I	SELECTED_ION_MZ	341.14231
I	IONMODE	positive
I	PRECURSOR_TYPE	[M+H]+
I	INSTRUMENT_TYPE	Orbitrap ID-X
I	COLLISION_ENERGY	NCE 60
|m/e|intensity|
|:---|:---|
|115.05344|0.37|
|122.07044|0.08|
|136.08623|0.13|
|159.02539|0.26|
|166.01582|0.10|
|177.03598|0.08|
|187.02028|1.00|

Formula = C18H20N4OS
Smiles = CC(C)C(Cn1nccn1)NC(=O)c1ccc(-c2ccsc2)cc1
